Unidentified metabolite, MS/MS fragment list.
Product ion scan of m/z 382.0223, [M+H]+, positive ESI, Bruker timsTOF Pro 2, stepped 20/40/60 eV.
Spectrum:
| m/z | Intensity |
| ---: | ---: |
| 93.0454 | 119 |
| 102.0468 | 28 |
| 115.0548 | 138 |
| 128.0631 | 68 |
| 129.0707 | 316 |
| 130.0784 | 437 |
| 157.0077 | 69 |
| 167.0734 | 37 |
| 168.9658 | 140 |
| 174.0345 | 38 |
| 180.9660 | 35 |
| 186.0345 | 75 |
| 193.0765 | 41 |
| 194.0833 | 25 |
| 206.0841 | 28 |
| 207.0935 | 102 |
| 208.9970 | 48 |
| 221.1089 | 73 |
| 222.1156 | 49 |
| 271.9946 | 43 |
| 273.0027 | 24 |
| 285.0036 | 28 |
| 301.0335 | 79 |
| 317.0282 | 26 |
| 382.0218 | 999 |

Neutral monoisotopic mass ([M+H]+): 382.0223 - 1.0073 = 381.0150 Da
Allowing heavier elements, C15H16BrN3O2S fits at +1.0 ppm (RDBE 9).
Main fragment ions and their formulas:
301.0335 C15H14BrN2+, loss of H3NO2S
221.1089 C15H13N2+, loss of BrH4NO2S
168.9658 C7H6Br+, loss of C8H11N3O2S
130.0784 C10H10+, loss of C5H7BrN3O2S
129.0707 C10H9+, loss of C5H8BrN3O2S
115.0548 C9H7+, loss of C6H10BrN3O2S
93.0454 C5H5N2+, loss of C10H12BrNO2S
Product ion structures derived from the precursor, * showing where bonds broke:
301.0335 *c1cccnc1NCC1(c2ccccc2Br)CC1
221.1089 *c1ccccc1C1(CNc2ncccc2*)CC1
130.0784 *CC1(c2ccccc2*)CC1
129.0707 *CC1(c2ccccc2*)CC1
Our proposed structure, NS(=O)(=O)c1cccnc1NCC1(c2ccccc2Br)CC1, matches the formula C15H16BrN3O2S.
